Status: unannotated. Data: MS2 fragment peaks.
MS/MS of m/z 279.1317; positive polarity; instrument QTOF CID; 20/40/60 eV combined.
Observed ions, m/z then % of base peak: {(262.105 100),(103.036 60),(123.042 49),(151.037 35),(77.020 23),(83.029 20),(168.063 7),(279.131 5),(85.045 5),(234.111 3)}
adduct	[M+H]+
neutral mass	278.1242
precursor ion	C12H18F3N2O2+
fragments	262.105 C12H15F3NO2+, 123.042 C5H6F3+, 103.036 C5H5F2+
neutral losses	H3N (ammonia) to 262.105
formula	C12H17F3N2O2
rdbe	4
groups	amide; trifluoromethyl
smiles	NC(=O)C1CCC(NC(=O)C2(C(F)(F)F)CCC2)C1
name	rac-(1R,3S)-3-[1-(trifluoromethyl)cyclobutaneamido]cyclopentane-1-carboxamide
